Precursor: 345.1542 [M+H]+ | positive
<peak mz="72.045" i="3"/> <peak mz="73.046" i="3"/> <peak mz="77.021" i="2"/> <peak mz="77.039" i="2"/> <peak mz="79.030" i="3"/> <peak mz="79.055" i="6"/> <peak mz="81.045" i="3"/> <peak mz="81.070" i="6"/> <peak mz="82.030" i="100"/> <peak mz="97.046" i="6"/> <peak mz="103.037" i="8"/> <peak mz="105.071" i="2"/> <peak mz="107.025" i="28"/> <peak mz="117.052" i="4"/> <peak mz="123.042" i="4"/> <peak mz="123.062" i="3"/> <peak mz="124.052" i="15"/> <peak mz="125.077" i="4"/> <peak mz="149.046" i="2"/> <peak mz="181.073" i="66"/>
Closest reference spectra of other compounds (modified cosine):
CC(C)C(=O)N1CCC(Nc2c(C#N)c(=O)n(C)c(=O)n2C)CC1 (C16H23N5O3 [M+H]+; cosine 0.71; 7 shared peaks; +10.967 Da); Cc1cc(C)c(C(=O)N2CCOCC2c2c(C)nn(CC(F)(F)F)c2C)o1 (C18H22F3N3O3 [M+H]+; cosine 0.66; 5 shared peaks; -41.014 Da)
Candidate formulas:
C15H19F3N4O2 (+2.7 ppm), C13H16N10O2 (+3.4 ppm), C13H30ClN2O2PS (+4.4 ppm), C12H26ClFN4O2S (+5.9 ppm); 64 CHNOPSFCl formulas within 10 ppm
Give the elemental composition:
C15H19F3N4O2
The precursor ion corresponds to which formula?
C15H20F3N4O2+
From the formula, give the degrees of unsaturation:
7
SMILES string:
FC(F)(F)CC1CCCCC1Nc1c(C#N)c(=O)n(C)c(=O)n1C
Instrument:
Bruker timsTOF Pro 2
Energy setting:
60 eV
CCS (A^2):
172.1
